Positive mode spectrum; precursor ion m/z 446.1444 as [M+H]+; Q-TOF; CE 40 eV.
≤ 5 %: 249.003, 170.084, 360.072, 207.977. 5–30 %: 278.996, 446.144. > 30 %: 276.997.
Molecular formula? C22H28BrN3O2. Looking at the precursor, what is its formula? C22H29BrN3O2+. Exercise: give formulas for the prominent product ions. 276.997 C12H10BrN2O+, 249.003 C11H10BrN2+. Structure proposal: Cc1nn(-c2ccc(C(=O)N3CCC(OC4CCCC4)CC3)cc2)c(C)c1Br.
